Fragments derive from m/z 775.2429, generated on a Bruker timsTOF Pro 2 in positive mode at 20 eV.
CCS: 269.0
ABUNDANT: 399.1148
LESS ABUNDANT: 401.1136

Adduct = [2M+Na]+
Formula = C19H21FN2O3S
